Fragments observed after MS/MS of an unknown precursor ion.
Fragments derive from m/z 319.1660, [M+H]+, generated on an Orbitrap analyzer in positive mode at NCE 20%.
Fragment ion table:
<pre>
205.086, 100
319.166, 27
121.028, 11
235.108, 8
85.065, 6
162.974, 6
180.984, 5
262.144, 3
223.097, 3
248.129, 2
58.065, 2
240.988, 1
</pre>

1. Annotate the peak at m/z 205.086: C12H13O3+
2. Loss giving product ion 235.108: C5H8O
3. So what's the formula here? C17H22N2O4
4. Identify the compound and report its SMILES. CN1CCN(C(=O)c2cccc(OCC3CCCO3)c2)CC1=O
